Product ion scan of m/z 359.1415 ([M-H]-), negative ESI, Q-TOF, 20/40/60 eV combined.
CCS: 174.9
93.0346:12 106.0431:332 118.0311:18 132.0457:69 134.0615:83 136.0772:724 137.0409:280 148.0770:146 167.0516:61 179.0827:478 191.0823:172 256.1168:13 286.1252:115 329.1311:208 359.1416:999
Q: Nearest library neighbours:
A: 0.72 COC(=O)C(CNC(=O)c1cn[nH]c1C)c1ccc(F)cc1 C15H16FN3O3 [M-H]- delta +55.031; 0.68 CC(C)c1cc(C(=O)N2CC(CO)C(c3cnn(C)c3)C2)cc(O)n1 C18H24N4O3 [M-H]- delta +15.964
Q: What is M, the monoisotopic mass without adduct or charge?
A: 360.1485
Q: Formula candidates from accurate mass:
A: C19H21FN2O4 (+0.7 ppm), C17H18F2N6O (-6.2 ppm), C14H27F2O6P (-7.1 ppm); 86 CHNOPSFCl formulas within 10 ppm
Q: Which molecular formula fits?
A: C19H21FN2O4
Q: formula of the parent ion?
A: C19H20FN2O4-
Q: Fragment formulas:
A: 329.1311 C18H18FN2O3-; 191.0823 C10H11N2O2-; 179.0827 C9H11N2O2-; 137.0409 C8H6FO-; 136.0772 C8H10NO-
Q: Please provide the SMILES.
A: c1(O)cccc(CN(C)C(=O)NCCc2cc(F)cc3c2OCOC3)c1
